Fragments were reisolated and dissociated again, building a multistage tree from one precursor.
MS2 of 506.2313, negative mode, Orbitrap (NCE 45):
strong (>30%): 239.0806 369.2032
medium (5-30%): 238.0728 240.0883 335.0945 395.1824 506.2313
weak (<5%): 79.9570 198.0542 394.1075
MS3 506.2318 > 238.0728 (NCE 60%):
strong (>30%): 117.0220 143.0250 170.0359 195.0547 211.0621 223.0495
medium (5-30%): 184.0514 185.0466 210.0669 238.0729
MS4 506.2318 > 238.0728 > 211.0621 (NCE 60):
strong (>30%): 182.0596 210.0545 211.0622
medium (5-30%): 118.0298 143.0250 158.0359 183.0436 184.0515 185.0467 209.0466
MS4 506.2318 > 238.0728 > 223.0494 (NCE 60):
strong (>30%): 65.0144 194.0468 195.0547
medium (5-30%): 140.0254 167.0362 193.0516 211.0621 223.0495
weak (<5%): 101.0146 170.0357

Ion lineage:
C26H29FN7O3- -(C14H21FN2O2)-> C12H8N5O- -(CHN)-> C11H7N4O-
C26H29FN7O3- -(C14H21FN2O2)-> C12H8N5O- -(CH3)-> C11H5N5O-
- Adduct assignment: [M-H]-
- Provide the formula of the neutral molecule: C26H30FN7O3
- How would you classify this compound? Diazanaphthalenes / Benzodiazines
- Which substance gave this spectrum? barasertib-HQPA
- Enter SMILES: CCN(CCO)CCCOc1ccc2c(Nc3cc(CC(=O)Nc4cccc(F)c4)[nH]n3)ncnc2c1
